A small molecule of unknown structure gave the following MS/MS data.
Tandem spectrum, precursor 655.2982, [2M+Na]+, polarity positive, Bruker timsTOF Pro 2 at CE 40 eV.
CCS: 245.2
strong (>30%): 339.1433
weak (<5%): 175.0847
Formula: C16H20N4O3
Smiles: COc1ncccc1CNC(=O)N1CCCC1c1cc(C)no1
